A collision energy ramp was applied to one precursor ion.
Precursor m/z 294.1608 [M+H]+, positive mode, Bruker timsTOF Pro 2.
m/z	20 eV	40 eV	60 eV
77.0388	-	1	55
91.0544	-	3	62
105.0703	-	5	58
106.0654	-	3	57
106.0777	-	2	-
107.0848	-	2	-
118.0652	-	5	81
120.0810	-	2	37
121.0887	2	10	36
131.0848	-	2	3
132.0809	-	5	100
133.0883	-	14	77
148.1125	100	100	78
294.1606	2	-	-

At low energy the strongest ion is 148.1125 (C10H14N+), but at high energy 132.0809 (C9H10N+) outgrows it.
FORMULA	C18H19N3O
SMILES	Cc1cc(C)cc(NC(C)C(=O)Nc2cccc(C#N)c2)c1
